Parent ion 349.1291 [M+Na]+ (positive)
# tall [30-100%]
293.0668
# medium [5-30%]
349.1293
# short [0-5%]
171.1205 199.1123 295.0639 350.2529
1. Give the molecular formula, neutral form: C16H23ClN2O3
2. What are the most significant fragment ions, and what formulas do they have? 293.0668 C12H15ClN2NaO3+
3. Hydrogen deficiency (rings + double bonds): 6
4. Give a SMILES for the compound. CC(C)(C)OC(=O)C1CN(C(=O)c2cc(Cl)cn2C)CC1C
5. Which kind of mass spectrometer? Bruker timsTOF Pro 2
6. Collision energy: 20 eV
7. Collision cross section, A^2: 188.2
